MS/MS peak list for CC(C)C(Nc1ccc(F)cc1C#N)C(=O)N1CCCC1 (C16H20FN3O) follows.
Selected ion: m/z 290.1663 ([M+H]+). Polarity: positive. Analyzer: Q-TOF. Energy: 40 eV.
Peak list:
m/z = 72.081,135.048,136.056,147.061,148.057,149.058,150.072,164.087,174.072,176.075,191.098
INTENSITY = 0.26,0.22,0.13,0.24,0.14,0.15,0.60,0.40,0.42,0.88,1.00
